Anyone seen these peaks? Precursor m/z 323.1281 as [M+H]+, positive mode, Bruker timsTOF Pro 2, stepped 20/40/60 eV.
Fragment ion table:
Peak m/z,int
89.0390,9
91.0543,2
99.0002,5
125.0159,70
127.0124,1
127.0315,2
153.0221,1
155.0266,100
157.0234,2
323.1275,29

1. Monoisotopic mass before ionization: 322.1197
2. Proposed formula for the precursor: C15H20ClN4O2+
3. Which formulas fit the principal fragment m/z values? 155.0266 C8H8ClO+, 125.0159 C7H6Cl+, 99.0002 C5H4Cl+, 89.0390 C7H5+
4. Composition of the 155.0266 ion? C8H8ClO+
5. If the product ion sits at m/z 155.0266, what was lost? C7H12N4O
6. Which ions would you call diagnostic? 125.0159 = chlorobenzyl
7. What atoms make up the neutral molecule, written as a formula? C15H19ClN4O2
8. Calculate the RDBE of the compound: 8
9. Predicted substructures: alcohol; methoxy; tertiary amine; benzene ring; pyrrolidine; aryl chloride
10. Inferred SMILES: COc1cc(Cl)ccc1CN1CCC(O)(Cn2ccnn2)C1
